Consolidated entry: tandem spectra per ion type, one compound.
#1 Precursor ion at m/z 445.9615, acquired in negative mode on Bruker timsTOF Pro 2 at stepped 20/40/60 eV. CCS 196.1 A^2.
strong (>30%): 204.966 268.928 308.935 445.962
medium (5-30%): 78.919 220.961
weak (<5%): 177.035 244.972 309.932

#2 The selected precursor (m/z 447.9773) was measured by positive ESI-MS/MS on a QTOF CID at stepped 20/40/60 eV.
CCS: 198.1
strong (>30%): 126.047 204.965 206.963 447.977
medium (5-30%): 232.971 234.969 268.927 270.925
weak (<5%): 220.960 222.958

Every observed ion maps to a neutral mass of 446.9688 from 445.9615 as [M-H]-; 446.9700 from 447.9773 as [M+H]+.
Formula: C18H11BrFN3O3S
Fragments: from the [M+H]+ precursor, 268.927 C10H6BrO2S+
Smiles: O=S(=O)(Nc1nnc(-c2ccc(F)cc2)o1)c1ccc2cc(Br)ccc2c1
